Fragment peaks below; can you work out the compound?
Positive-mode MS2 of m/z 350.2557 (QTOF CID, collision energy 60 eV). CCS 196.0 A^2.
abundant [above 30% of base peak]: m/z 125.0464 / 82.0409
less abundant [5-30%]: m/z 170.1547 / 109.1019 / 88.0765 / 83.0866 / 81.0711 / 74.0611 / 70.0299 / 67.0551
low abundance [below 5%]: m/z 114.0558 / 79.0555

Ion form [M+H]+; neutral M computed as 350.2557 - 1.0073 = 349.2484.
12 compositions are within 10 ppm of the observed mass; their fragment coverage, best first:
C15H32FN5O3 -1.4 ppm, 100%
C18H31N5O2 +1.9 ppm, 100%
C16H36N3O3P -2.9 ppm, 99%
Coverage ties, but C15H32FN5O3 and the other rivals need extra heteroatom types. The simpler C18H31N5O2 is right (+1.9 ppm; RDBE 6).
Assign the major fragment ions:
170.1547 C10H20NO+, loss of C8H12N4O
125.0464 C4H5N4O+, loss of C14H27NO
109.1019 C8H13+, loss of C10H19N5O2
88.0765 C4H10NO+, loss of C14H22N4O
83.0866 C6H11+, loss of C12H21N5O2
82.0409 C3H4N3+, loss of C15H28N2O2
74.0611 C3H8NO+, loss of C15H24N4O
70.0299 C3H4NO+, loss of C15H28N4O
67.0551 C5H7+, loss of C13H25N5O2
Annotation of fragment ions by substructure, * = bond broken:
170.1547 *N1CCOC(C2CCCCC2)C1
125.0464 *C(=O)NCc1ncnn1*
109.1019 *CC(*)C1CCCCC1
88.0765 *C1CN(*)CCO1
What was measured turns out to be C1COC(C2CCCCC2)CN1C(=O)NCc1ncnn1C(C)(C)C, i.e. C18H31N5O2.
